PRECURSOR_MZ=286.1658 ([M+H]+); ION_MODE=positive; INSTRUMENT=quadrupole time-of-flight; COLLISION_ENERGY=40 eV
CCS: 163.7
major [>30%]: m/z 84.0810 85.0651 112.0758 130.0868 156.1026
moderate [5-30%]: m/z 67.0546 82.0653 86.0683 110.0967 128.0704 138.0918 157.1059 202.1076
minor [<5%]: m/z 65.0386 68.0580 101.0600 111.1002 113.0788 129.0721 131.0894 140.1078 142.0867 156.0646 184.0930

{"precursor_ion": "C14H24NO5+", "fragments": "156.1026 C8H14NO2+; 130.0868 C6H12NO2+; 112.0758 C6H10NO+; 85.0651 C5H9O+; 84.0810 C5H10N+", "formula": "C14H23NO5", "rdbe": "4", "smiles": "C1CCOC1COC(C)C(=O)N1CCC(C)(C(=O)O)C1"}
